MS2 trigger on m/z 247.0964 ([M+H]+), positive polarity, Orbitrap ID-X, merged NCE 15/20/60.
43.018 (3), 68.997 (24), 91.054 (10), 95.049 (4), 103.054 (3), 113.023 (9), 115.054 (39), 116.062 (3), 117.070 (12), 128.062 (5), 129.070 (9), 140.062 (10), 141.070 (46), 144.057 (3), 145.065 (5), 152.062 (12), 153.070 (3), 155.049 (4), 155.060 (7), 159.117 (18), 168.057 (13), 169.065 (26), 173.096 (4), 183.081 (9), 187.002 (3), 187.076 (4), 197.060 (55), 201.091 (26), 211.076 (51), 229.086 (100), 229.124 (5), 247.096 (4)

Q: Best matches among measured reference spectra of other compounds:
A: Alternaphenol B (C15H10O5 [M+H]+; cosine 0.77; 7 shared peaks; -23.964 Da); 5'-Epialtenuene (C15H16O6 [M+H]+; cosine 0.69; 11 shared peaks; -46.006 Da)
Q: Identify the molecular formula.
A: C14H14O4
Q: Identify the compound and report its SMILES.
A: COC1=CC(=O)OC(C=Cc2ccccc2)C1O
